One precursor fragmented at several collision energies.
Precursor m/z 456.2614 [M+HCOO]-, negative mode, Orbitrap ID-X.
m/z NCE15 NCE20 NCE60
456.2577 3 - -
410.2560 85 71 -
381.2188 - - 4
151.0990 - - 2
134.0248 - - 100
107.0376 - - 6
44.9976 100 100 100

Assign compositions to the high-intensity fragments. 410.2560 C23H32N5O2-; 134.0248 C7H4NO2-
Deduce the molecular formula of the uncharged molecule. C23H33N5O2
Annotated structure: O=C(CCC1CCN(c2cc(NCCC)ncn2)CC1)Nc1ccc(OCC)cc1
Q: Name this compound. N-(4-ethoxyphenyl)-3-{1-[6-(propylamino)pyrimidin-4-yl]piperidin-4-yl}propanamide
